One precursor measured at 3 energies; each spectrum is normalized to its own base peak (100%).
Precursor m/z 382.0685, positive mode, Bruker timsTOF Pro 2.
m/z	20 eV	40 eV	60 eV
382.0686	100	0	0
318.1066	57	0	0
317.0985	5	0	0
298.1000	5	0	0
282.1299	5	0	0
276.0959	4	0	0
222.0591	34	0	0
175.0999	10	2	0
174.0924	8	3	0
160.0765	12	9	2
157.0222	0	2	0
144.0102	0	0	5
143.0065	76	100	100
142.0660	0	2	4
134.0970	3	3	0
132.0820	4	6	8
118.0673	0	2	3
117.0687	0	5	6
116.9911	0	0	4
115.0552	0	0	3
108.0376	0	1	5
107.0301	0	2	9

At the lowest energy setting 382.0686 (C18H18ClFNO3S+) is the base peak; at the highest, 143.0065 (C7H5ClF+) is.
Selected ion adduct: [M+H]+
Top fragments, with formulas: 143.0065 C7H5ClF+
Assigned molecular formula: C18H17ClFNO3S
Structure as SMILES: O=C(CS(=O)(=O)Cc1c(F)cccc1Cl)N1CCc2ccccc2C1
